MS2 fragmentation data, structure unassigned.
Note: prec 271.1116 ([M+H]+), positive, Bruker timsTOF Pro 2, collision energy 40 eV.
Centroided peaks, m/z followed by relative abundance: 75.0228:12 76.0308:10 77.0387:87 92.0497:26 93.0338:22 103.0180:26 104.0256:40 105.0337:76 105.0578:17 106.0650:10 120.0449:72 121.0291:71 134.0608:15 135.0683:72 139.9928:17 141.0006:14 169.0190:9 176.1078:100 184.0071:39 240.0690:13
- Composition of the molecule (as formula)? C12H18N2O3S
- Compound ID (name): N-methyl-4-[(2-methylpropyl)sulfamoyl]benzamide
- Candidate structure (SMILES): O=C(NC)c1ccc(S(=O)(=O)NCC(C)C)cc1
